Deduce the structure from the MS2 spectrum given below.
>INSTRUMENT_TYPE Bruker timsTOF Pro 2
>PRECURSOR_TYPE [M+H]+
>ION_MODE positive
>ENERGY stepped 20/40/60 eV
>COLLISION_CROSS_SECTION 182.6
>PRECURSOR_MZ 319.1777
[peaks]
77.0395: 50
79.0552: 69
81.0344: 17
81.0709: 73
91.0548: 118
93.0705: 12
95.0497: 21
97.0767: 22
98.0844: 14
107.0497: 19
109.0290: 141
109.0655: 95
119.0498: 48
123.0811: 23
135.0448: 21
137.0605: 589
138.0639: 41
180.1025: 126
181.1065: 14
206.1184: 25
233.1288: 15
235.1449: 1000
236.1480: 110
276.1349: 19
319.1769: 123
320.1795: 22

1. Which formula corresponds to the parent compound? C16H22N4O3
2. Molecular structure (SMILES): N1(Cc2noc(C)n2)CCN(C(=O)c2occc2C(C)C)CC1
